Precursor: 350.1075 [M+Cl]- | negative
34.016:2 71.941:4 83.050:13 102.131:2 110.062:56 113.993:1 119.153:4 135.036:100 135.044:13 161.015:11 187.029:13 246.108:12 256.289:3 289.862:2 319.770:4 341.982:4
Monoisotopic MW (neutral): 315.1383. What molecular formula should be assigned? C17H18FN3O2. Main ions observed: 135.044 C8H7O2-, 135.036 C7H4FN2-, 110.062 C6H8NO-. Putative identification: N-(3-cyano-4-fluorophenyl)-1-cyclopropanecarbonylpiperidine-3-carboxamide. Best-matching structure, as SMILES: N#Cc1cc(NC(=O)C2CCCN(C(=O)C3CC3)C2)ccc1F. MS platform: Bruker timsTOF Pro 2. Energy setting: 60 eV. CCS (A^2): 257.9.
